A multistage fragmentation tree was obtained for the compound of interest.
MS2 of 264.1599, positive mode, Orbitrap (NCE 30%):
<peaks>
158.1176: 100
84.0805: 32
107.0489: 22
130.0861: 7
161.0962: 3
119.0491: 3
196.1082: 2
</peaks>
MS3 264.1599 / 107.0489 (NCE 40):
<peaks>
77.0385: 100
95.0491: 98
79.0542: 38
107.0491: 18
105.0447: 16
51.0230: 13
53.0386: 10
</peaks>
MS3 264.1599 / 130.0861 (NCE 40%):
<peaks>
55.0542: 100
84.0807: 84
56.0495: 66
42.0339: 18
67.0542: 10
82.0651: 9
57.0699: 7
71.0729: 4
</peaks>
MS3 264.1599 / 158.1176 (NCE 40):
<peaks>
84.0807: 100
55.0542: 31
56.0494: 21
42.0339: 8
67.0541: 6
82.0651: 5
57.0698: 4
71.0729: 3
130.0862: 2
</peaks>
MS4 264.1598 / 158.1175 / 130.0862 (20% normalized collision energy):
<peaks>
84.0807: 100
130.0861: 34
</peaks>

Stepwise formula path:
C15H22NO3+, minus C8H15NO2 gives C7H7O+
C15H22NO3+, minus C9H10O gives C6H12NO2+
C15H22NO3+, minus C7H6O gives C8H16NO2+, minus C2H4 gives C6H12NO2+
adduct: [M+H]+
formula: C15H21NO3
smiles: CCOC(=O)CN1Cc2ccccc2OC(C)(C)C1
